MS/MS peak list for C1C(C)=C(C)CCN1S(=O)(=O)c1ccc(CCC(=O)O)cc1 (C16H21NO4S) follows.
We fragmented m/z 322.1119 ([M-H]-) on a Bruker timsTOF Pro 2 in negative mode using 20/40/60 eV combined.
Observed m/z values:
+++ >30%: m/z 278.122; 322.111
++ 5-30%: m/z 167.017; 168.024; 169.033; 174.059; 184.044; 250.089
